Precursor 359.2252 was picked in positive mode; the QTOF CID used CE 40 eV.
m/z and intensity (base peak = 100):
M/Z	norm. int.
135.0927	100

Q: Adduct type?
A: [M+H]+
Q: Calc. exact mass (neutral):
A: 358.2169
Q: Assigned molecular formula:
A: C20H27FN4O
Q: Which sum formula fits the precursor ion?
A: C20H28FN4O+
Q: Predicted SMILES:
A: c1(NC(=O)CN(Cc2cc3n(n2)CCCC3)C(C)(C)C)ccc(F)cc1
